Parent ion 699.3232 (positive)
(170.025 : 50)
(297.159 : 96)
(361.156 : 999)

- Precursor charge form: [2M+Na]+
- Neutral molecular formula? C17H26N2O3S
- Report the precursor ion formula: C34H52N4NaO6S2+
- What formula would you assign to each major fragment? 170.025 C5H9NNaO2S+
- Sum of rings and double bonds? 6
- What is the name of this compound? 2-(4-ethylphenyl)-N-(1-methanesulfinylpropan-2-yl)morpholine-4-carboxamide
- Annotation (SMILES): CCc1ccc(C2CN(C(=O)NC(C)CS(C)=O)CCO2)cc1
- Instrument: Bruker timsTOF Pro 2
- Collision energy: 20/40/60 eV combined
- CCS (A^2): 263.1
